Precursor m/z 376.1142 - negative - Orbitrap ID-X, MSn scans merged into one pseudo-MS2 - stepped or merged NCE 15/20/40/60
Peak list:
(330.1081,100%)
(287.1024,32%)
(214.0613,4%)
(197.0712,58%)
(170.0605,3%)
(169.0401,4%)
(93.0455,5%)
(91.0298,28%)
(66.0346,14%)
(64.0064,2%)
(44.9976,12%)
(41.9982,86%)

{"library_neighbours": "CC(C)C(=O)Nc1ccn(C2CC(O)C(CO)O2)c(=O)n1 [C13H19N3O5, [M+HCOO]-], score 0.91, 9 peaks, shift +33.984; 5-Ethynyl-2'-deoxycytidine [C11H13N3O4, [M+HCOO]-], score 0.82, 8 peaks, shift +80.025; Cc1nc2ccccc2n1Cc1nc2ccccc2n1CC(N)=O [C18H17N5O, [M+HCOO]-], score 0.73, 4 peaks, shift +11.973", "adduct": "[M+HCOO]-", "neutral_mass": "331.1168", "candidate_formulas": "C19H22ClNS (-0.5 ppm), C16H17N3O5 (-2.5 ppm), C8H19ClFN7O4 (-3.4 ppm), C22H15F2N (-3.8 ppm), C14H16F3N3O3 (+4.9 ppm); 24 CHNOPSFCl formulas within 5 ppm", "formula": "C16H17N3O5", "fragments": "330.1081 C16H16N3O5-; 287.1024 C15H15N2O4-; 41.9982 CNO-", "diagnostic_ions": "41.9982 = cyanate", "smiles": "O=C(Nc1ccn(C2CC(O)C(CO)O2)c(=O)n1)c1ccccc1", "name": "N4-Benzoyl-2'-deoxycytidine"}
